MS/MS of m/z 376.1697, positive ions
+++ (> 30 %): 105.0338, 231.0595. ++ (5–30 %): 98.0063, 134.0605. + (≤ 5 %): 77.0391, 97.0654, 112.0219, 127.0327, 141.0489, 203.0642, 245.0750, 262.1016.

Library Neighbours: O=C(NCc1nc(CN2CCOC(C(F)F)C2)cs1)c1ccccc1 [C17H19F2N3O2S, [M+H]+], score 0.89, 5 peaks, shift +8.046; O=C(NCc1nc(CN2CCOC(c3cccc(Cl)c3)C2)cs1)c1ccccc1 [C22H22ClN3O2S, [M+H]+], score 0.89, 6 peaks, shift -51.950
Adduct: [M+H]+
Formula: C19H25N3O3S
Diagnostic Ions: 105.0338 = benzoyl, 77.0391 = phenyl
Groups: amide, alcohol, tertiary amine, benzene ring, thiazole
Smiles: CN(Cc1csc(CNC(=O)c2ccccc2)n1)C1(CO)CCOCC1
Instrument: Bruker timsTOF Pro 2
Collision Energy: 40 eV
Ccs: 183.8
